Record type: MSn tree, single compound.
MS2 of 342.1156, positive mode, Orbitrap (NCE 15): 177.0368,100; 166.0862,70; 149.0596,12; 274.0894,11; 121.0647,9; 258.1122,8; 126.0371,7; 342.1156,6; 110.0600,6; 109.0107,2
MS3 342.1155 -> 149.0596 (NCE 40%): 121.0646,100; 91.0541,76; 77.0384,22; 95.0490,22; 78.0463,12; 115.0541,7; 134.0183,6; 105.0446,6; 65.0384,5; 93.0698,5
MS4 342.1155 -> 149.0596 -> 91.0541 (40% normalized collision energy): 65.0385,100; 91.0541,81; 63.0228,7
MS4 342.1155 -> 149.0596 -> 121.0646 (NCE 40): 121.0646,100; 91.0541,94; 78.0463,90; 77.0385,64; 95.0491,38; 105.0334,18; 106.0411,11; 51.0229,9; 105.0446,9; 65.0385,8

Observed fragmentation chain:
C19H20NO3S+ -(C10H11NOS)-> C9H9O2+ -(C2H2O2)-> C7H7+
C19H20NO3S+ -(C10H11NOS)-> C9H9O2+ -(CO)-> C8H9O+
Question: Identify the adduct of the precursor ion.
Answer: [M+H]+
Question: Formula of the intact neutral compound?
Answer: C19H19NO3S
Question: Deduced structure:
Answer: COc1cccc(CC(=O)NCC(c2ccco2)c2cccs2)c1
Question: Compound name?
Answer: N-[2-(furan-2-yl)-2-(thiophen-2-yl)ethyl]-2-(3-methoxyphenyl)acetamide
